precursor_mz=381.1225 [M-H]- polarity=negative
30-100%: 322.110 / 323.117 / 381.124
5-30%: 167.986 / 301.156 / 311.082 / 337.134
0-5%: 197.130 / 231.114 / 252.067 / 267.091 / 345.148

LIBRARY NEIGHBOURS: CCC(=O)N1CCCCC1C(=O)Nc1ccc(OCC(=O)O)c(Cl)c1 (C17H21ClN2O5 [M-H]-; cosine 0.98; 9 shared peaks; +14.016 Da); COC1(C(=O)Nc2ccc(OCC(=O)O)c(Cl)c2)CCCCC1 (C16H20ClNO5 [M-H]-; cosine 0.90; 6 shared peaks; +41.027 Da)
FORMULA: C18H23ClN2O5
FRAGMENTS: 337.134 C17H22ClN2O3-; 323.117 C16H20ClN2O3-; 322.110 C16H19ClN2O3-; 311.082 C14H16ClN2O4-; 301.156 C17H21N2O3-; 231.114 C13H15N2O2-; 167.986 C7H3ClNO2-
SMILES: CCCC(=O)N1CCCCC1C(=O)Nc1ccc(OCC(=O)O)c(Cl)c1
INSTRUMENT: Bruker timsTOF Pro 2
COLLISION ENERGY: 20 eV
CCS: 196.0
